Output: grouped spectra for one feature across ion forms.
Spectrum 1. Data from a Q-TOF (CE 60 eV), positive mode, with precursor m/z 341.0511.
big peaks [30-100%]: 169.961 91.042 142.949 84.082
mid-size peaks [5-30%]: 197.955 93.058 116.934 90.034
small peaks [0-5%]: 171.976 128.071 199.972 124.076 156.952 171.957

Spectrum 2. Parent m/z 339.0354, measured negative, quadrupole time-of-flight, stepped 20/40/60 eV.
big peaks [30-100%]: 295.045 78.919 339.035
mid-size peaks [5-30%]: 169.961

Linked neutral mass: 340.0438 from 341.0511 as [M+H]+; 340.0427 from 339.0354 as [M-H]-
{"formula": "C14H17BrN2O3", "fragments": "from the [M+H]+ precursor, 197.955 C7H5BrNO+; 169.961 C6H5BrN+; 93.058 C6H7N+; 91.042 C6H5N+; 84.082 C5H10N+", "smiles": "Cc1c(Br)cncc1C(=O)N1CCCCC1CC(=O)O"}
